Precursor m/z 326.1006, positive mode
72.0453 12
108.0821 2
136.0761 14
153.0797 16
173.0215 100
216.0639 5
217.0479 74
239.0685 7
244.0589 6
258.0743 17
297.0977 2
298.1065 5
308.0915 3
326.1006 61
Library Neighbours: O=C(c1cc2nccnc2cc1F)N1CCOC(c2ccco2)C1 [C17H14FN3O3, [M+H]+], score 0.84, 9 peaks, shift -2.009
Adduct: [M+H]+
Candidate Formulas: C9H20ClF3N3O2P (-0.2 ppm), C11H20FN3O3S2 (+1.0 ppm), C11H18ClF2N5S (-1.9 ppm), C16H14F3NO3 (+2.3 ppm), C10H16F5NO5 (-4.7 ppm); 64 CHNOPSFCl formulas within 10 ppm
Formula: C16H14F3NO3
Rdbe: 9
Smiles: O=C(c1cccc(C(F)(F)F)c1)N1CCOC(c2ccco2)C1
Instrument: Bruker timsTOF Pro 2
Collision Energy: 20 eV
Ccs: 167.7
